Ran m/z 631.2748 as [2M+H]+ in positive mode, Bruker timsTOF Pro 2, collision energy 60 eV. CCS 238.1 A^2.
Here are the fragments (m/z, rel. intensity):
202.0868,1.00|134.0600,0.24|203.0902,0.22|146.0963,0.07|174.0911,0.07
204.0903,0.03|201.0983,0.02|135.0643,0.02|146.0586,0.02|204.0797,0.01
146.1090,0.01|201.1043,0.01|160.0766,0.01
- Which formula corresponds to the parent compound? C15H17N5O3
- Assign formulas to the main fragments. 202.0868 C12H12NO2+, 174.0911 C11H12NO+, 146.0963 C10H12N+, 134.0600 C8H8NO+
- Deduced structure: CN(C(=O)C1CC1)c1ccccc1C(=O)NCc1n[nH]c(=O)[nH]1
- Compound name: 2-(N-methylcyclopropaneamido)-N-[(5-oxo-4,5-dihydro-1H-1,2,4-triazol-3-yl)methyl]benzamide
